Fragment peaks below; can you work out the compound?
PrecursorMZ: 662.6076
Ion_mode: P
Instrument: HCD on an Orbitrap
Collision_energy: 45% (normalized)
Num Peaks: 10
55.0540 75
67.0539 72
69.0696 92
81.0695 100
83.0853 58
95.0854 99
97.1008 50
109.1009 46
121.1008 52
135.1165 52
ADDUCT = [M]+
FORMULA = C42H80NO4+
GROUPS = ester, quaternary ammonium, long alkyl chain
NAME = 2,3-di(octadec-9-enoyloxy)propyl-trimethylazanium
SMILES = CCCCCCCCC=CCCCCCCCC(=O)OCC(C[N+](C)(C)C)OC(=O)CCCCCCCC=CCCCCCCCC
